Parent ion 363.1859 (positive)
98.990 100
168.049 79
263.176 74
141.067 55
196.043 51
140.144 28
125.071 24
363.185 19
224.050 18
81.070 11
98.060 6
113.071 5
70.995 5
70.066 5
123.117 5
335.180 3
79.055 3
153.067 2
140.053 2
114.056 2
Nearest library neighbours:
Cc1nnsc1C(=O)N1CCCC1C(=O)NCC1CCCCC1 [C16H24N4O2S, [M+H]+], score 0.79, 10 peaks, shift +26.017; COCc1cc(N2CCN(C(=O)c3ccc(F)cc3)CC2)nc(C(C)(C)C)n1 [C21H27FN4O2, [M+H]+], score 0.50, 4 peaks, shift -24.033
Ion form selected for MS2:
[M+H]+
Which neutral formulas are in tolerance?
C9H28FN8O2PS (+2.4 ppm), C18H26N4O2S (+2.7 ppm), C15H30N4O2S2 (-6.6 ppm); 58 CHNOPSFCl formulas within 10 ppm
Write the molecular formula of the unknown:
C18H26N4O2S
Marker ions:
70.066 = pyrrolinium (proline/pyrrolidine immonium)
Moieties:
amide; pyrrolidine
Enter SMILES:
Cc1nnsc1C(=O)N1CCCC1C(=O)N1CCCC1C1CCCC1
MS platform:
Bruker timsTOF Pro 2
Which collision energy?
20/40/60 eV combined
CCS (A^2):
187.8
